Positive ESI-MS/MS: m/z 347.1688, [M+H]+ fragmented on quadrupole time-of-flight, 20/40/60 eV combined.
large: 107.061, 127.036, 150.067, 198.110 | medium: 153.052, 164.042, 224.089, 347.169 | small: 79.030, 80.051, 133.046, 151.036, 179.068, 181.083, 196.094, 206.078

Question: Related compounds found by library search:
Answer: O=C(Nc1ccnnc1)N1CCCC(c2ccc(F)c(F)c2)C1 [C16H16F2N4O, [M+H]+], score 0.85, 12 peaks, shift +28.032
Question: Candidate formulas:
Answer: C18H20F2N4O (+2.9 ppm), C18H23FN4S (-3.5 ppm), C14H27N4O2PS (+6.6 ppm), C17H24F2O5 (+6.8 ppm), C15H24F2N4OS (-6.8 ppm); 55 CHNOPSFCl formulas within 10 ppm
Question: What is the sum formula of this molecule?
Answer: C18H20F2N4O
Question: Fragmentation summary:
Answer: 224.089 C12H12F2NO+, 198.110 C11H14F2N+, 181.083 C11H11F2+, 179.068 C11H9F2+, 164.042 C10H6F2+, 153.052 C9H7F2+, 150.067 C7H8N3O+, 127.036 C7H5F2+
Question: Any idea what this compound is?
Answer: 3-(3,4-difluorophenyl)-N-[2-(pyrazin-2-yl)ethyl]piperidine-1-carboxamide
Question: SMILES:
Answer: O=C(NCCc1cnccn1)N1CCCC(c2ccc(F)c(F)c2)C1
